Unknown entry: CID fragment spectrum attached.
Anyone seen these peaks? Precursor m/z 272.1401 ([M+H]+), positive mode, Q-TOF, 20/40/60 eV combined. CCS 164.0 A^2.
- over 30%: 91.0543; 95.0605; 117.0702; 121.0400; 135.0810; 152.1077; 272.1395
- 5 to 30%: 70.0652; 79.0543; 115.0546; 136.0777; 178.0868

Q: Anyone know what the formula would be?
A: C15H17N3O2
Q: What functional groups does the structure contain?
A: urea, pyridine, pyrrolidine, furan
Q: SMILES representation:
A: Cc1ccc(C2CCCN2C(=O)Nc2ccncc2)o1
